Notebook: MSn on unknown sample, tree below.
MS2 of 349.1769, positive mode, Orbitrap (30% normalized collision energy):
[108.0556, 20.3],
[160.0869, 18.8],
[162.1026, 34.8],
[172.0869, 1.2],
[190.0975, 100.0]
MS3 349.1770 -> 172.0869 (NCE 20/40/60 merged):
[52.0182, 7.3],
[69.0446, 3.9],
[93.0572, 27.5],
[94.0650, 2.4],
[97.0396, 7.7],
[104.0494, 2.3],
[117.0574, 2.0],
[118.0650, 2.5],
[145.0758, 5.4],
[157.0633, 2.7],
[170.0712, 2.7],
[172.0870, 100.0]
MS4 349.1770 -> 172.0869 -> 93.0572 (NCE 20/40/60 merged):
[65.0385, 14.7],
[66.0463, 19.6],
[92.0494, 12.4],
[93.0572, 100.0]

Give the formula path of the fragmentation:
C19H21N6O+ -(C9H11N3O)-> C10H10N3+ -(C4H3N2)-> C6H7N+
By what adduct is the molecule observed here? [M+H]+
State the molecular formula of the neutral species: C19H20N6O
Propose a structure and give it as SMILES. O=C(Nc1ccc(-c2cnc[nH]2)cc1)C1CCN(c2cnccn2)CC1
